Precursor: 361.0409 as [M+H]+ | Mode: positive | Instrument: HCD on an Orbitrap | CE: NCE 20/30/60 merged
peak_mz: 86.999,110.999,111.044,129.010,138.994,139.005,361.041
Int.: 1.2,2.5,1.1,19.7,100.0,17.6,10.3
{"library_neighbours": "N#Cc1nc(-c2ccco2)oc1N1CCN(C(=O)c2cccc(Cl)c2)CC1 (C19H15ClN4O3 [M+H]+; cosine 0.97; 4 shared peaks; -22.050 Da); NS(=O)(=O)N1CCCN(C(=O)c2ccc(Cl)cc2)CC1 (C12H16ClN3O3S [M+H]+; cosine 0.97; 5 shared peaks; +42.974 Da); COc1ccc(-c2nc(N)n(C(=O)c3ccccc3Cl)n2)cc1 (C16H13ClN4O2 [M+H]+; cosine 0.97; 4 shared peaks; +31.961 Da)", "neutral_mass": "360.0335", "candidate_formulas": "C17H13ClN2O3S (+0.2 ppm), C8H14F5N2O4PS (+1.2 ppm), C12H16ClF2O6P (-1.3 ppm), C14H17Cl2F3OS (+1.9 ppm); 83 CHNOPSFCl formulas within 5 ppm", "formula": "C17H13ClN2O3S", "fragments": "138.994 C7H4ClO+", "smiles": "CSc1nc2cc3c(cc2n1C(=O)c1cccc(Cl)c1)OCCO3"}
